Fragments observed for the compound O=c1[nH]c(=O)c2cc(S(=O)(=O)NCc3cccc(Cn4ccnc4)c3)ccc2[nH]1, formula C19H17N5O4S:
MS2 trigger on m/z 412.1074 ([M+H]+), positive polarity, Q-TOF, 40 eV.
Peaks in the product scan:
171.092	40
208.076	96
251.082	65
263.082	32
265.097	100
278.092	39
280.108	44
344.070	89
